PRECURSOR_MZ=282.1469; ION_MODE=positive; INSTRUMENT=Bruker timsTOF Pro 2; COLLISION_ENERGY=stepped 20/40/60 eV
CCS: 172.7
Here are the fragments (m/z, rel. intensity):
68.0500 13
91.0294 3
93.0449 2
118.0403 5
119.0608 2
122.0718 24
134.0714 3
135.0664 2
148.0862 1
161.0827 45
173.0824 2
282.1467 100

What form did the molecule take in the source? [M+H]+. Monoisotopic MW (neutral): 281.1389. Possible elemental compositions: C11H16FN7O (-1.5 ppm), C11H24NO5P (+1.5 ppm), C14H15N7 (+2.6 ppm); 18 CHNOPSFCl formulas within 10 ppm. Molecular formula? C14H15N7. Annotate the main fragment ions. 161.0827 C8H9N4+; 134.0714 C7H8N3+; 122.0718 C6H8N3+; 118.0403 C6H4N3+. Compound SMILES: c12nnc(C3CC3)n1CCN(c1nc(C)cc(C#N)n1)C2. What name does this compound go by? 2-{3-cyclopropyl-5H,6H,7H,8H-[1,2,4]triazolo[4,3-a]pyrazin-7-yl}-6-methylpyrimidine-4-carbonitrile.
